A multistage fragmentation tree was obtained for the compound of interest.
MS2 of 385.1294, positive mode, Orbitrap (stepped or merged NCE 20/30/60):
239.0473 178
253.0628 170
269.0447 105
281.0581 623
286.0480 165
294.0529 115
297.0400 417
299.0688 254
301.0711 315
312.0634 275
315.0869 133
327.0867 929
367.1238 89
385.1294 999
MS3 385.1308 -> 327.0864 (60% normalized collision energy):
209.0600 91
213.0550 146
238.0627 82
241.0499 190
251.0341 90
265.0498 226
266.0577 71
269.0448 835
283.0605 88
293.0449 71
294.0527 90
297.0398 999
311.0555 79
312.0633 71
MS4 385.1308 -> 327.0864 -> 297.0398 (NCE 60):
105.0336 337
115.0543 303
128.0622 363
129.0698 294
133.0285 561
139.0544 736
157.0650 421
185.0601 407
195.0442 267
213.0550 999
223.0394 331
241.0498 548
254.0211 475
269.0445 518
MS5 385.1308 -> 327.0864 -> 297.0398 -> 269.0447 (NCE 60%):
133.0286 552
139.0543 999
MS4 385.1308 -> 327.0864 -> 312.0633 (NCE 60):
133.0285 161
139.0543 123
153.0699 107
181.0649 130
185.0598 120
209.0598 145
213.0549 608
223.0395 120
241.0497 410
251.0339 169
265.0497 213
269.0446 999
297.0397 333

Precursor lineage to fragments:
C21H21O7+ -(C3H6O)-> C18H15O6+ -(C2H6)-> C16H9O6+ -(CO)-> C15H9O5+
C21H21O7+ -(C3H6O)-> C18H15O6+ -(CH3)-> C17H12O6+
Adduct	[M+H]+
Formula	C21H20O7
Class	Benzopyrans / 1-benzopyrans
Smiles	COc1c2c(c(O)c3c(=O)c4c(OC)cccc4oc13)C1CCCC(C)(O2)O1
